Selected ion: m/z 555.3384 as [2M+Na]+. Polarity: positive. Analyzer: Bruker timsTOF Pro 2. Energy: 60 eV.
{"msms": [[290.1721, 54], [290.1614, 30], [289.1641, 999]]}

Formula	C13H22N4O2
Fragments	289.1641 C13H22N4NaO2+
